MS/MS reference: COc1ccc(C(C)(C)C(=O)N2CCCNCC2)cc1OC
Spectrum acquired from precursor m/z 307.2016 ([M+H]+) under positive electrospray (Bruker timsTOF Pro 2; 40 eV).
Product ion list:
[
(124.0525,5) C7H8O2+,
(136.0529,3) C8H8O2+,
(138.0681,4) C8H10O2+,
(139.0761,8) C8H11O2+,
(147.0813,5) C10H11O+,
(148.0885,4) C10H12O+,
(149.0608,2),
(151.0762,18),
(164.0840,8) C10H12O2+,
(179.1075,100) C11H15O2+
]
Collision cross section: 171.5
